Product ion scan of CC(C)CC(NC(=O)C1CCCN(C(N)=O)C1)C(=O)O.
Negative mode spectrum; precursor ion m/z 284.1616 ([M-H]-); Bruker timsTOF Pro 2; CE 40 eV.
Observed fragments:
strong (>30%): 128.108 [C7H14NO-] 130.087 [C6H12NO2-] 197.166 [C11H21N2O-]
medium (5-30%): 82.065 [C5H8N-] 180.141 [C11H18NO-] 241.144
weak (<5%): 241.156 [C12H21N2O3-]
CCS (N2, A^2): 174.6
